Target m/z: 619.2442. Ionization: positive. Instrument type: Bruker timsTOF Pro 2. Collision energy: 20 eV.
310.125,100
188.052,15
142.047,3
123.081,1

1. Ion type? [2M+H]+
2. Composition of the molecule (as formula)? C16H17F2NO3
3. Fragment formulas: 310.125 C16H18F2NO3+; 188.052 C8H8F2NO2+
4. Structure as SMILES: O=C(CC1=CCCCC1)NC(C(=O)O)c1cc(F)ccc1F
